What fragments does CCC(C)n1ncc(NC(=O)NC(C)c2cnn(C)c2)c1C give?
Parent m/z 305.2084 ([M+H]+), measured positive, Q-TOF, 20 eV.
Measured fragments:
high (30-100%)	109.076 / 180.114 / 249.146 / 305.209
mid (5-30%)	83.061 / 124.051 / 126.103 / 141.078 / 167.094 / 197.140
low (0-5%)	223.155
Collision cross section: 178.7
